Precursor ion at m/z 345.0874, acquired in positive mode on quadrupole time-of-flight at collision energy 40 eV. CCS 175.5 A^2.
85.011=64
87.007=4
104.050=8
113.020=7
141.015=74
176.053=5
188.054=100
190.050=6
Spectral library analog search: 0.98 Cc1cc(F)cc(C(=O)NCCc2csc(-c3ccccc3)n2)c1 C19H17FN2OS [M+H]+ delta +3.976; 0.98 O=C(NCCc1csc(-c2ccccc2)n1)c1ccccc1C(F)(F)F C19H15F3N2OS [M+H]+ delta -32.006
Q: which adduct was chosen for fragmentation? [M+H]+
Which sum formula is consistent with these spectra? C18H14F2N2OS
Fragmentation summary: 176.053 C10H10NS+; 141.015 C7H3F2O+; 113.020 C6H3F2+
For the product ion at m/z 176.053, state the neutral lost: C8H5F2NO
Putative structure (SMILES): O=C(NCCc1csc(-c2ccccc2)n1)c1cccc(F)c1F
Title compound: 2,3-difluoro-N-[2-(2-phenyl-1,3-thiazol-4-yl)ethyl]benzamide
